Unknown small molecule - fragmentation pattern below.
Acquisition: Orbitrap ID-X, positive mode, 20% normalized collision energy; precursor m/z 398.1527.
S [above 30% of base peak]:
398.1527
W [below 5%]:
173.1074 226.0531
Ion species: [M+H]+. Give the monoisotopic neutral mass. 397.1460. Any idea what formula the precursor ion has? C21H24N3O3S+. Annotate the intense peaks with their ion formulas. 173.1074 C11H13N2+. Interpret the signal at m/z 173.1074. C11H13N2+. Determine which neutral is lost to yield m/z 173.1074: C10H11NO3S. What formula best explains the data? C21H23N3O3S. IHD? 12. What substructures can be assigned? ketone; sulfonamide; benzene ring; pyrazole. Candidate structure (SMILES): CC(=O)c1ccc(S(=O)(=O)NCCn2nc(C)c(-c3ccccc3)c2C)cc1.
